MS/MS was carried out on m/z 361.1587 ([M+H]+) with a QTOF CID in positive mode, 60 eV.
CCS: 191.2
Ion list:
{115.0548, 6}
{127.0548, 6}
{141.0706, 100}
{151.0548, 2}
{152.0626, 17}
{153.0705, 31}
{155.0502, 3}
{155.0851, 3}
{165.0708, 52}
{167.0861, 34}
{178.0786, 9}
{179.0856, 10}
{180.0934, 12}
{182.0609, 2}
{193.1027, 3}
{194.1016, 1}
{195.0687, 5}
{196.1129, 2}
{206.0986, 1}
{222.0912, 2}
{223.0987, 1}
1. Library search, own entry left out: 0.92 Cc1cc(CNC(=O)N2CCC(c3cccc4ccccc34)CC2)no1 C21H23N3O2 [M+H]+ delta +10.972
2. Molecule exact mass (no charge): 360.1508
3. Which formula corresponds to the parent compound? C19H24N2O3S
4. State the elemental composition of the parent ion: C19H25N2O3S+
5. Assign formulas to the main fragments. 180.0934 C14H12+; 179.0856 C14H11+; 178.0786 C14H10+; 167.0861 C13H11+; 165.0708 C13H9+; 153.0705 C12H9+; 152.0626 C12H8+; 141.0706 C11H9+
6. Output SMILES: CS(=O)(=O)CCNC(=O)N1CCC(c2cccc3ccccc23)CC1
7. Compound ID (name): N-(2-methanesulfonylethyl)-4-(naphthalen-1-yl)piperidine-1-carboxamide
